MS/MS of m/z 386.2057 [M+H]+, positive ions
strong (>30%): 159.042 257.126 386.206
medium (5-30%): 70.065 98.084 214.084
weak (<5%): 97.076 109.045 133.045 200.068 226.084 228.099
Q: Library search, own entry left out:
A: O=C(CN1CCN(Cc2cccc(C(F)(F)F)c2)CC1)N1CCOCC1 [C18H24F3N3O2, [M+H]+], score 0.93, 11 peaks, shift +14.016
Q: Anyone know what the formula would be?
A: C19H26F3N3O2
Q: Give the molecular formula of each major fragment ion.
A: 257.126 C13H16F3N2+, 214.084 C11H11F3N+, 159.042 C8H6F3+, 98.084 C5H10N2+, 70.065 C4H8N+
Q: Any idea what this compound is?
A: 1-(2-methylmorpholin-4-yl)-2-(4-{[3-(trifluoromethyl)phenyl]methyl}piperazin-1-yl)ethan-1-one
Q: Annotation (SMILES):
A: CC1CN(C(=O)CN2CCN(Cc3cccc(C(F)(F)F)c3)CC2)CCO1
Q: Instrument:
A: Bruker timsTOF Pro 2
Q: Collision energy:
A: stepped 20/40/60 eV
Q: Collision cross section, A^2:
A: 190.2
